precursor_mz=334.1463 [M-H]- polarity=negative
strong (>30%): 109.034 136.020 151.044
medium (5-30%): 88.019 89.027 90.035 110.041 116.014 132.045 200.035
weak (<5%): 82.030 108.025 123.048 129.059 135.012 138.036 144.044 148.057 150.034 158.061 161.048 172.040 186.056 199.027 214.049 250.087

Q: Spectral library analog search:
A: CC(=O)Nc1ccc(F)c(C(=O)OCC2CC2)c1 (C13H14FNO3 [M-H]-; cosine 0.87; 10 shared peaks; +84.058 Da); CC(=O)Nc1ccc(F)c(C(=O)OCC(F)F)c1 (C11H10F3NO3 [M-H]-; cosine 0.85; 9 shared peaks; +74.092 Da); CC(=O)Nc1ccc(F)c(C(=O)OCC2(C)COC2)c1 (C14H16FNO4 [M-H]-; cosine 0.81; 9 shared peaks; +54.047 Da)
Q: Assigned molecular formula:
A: C18H22FNO4
Q: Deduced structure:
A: C1(C)(C)C2OCCCC2C1OC(=O)c1cc(NC(C)=O)ccc1F
Q: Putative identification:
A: 8,8-dimethyl-2-oxabicyclo[4.2.0]octan-7-yl 5-acetamido-2-fluorobenzoate
Q: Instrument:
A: Bruker timsTOF Pro 2
Q: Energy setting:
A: 60 eV
Q: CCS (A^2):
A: 187.1
